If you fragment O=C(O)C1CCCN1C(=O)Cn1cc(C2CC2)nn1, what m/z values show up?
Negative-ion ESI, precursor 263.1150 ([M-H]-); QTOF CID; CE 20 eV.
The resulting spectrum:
108.0562=25 / 114.0564=50 / 163.0877=42 / 191.1186=100 / 219.1248=12 / 263.1142=93
